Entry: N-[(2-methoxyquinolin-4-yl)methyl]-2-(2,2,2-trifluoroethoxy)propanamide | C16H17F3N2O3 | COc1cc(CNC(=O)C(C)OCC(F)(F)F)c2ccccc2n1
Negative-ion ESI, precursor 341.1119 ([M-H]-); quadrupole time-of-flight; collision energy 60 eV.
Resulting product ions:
| peak_mz | INTENSITY % | Ion |
| --- | --- | --- |
| 68.996 | 100 | CF3- |
| 79.000 | 23 | C2HF2O- |
| 99.006 | 6 | C2H2F3O- |
| 143.037 | 59 | C9H5NO- |
| 154.053 | 25 |  |
| 157.053 | 11 | C10H7NO- |
| 158.060 | 24 | C10H8NO- |
| 169.040 | 50 | C10H5N2O- |
| 170.063 | 14 |  |
| 182.049 | 24 | C11H6N2O- |
| 197.034 | 10 |  |
| 211.051 | 10 |  |
